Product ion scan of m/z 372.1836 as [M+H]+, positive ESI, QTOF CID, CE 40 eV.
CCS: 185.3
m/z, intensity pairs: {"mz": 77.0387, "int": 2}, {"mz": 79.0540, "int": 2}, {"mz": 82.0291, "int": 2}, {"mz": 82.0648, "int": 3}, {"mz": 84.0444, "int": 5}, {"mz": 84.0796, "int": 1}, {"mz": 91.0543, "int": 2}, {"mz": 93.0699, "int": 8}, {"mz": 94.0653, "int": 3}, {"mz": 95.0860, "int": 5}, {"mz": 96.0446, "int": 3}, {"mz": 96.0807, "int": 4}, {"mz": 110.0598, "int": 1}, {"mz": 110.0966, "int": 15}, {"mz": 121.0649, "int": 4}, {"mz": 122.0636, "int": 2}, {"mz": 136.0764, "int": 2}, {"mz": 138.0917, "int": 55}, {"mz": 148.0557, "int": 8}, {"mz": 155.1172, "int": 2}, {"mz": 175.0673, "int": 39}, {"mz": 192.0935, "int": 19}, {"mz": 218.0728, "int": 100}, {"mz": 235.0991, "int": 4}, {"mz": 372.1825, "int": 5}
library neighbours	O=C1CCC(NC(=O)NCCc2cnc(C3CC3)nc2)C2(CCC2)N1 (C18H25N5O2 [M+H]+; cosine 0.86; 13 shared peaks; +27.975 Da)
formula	C19H22FN5O2
fragments	218.0728 C11H9FN3O+, 192.0935 C10H11FN3+, 175.0673 C10H8FN2+, 138.0917 C8H12NO+, 110.0966 C7H12N+
groups	lactam, urea, benzene ring, imidazole, aryl fluoride
smiles	O=C1CCC(NC(=O)NCc2ccc(-n3ccnc3)c(F)c2)C(C2CC2)N1
